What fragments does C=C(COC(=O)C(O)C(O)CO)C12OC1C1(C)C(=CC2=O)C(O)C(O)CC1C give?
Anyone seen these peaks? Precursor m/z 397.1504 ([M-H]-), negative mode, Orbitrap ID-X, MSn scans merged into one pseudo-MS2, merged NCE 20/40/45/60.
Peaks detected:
{"mz_values": [59.0137, 71.0137, 72.9929, 75.0086, 117.0194, 135.0299, 135.0450, 135.0815, 148.0530, 161.0608, 163.0763, 173.0606, 191.0710, 203.0710, 217.0863, 218.0942, 261.1118, 379.1372, 397.1477], "intensity_values": [7, 3, 4, 29, 3, 23, 4, 3, 52, 3, 100, 4, 8, 2, 3, 6, 7, 3, 46]}
